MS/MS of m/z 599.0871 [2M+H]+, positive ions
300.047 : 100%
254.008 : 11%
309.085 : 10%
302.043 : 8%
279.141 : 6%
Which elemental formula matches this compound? C11H13N3O3S2
Which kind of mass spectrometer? Bruker timsTOF Pro 2
Energy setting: 20 eV
Collision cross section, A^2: 218.4
